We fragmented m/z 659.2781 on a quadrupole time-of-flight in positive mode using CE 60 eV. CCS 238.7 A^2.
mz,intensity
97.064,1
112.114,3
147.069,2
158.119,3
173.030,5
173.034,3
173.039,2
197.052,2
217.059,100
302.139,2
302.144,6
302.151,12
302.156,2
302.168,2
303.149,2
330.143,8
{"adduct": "[2M+H]+", "neutral_mass": "329.1351", "formula": "C15H18F3N3O2", "fragments": "330.143 C15H19F3N3O2+, 173.034 C9H5N2O2+", "groups": "amide, lactam, pyridine, piperazine, trifluoromethyl", "smiles": "CC(C)CC1C(=O)NCCN1C(=O)c1ncccc1C(F)(F)F"}
